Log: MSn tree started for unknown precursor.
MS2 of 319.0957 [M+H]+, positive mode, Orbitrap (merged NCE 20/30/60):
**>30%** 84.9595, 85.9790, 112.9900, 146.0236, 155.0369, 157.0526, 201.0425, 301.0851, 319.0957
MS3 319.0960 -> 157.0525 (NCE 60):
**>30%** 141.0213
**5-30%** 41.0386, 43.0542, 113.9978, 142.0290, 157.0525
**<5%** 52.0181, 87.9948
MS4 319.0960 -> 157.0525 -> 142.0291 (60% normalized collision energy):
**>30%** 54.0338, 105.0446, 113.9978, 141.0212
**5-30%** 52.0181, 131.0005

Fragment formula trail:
C15H16ClN4O2+ -(C8H6N2O2)-> C7H10ClN2+ -(CH3)-> C6H7ClN2+
- what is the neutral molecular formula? C15H15ClN4O2
- Record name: N-(4-carbamoylphenyl)-5-chloro-2-(propan-2-yl)pyrimidine-4-carboxamide
- Assigned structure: CC(C)c1ncc(Cl)c(C(=O)Nc2ccc(C(N)=O)cc2)n1
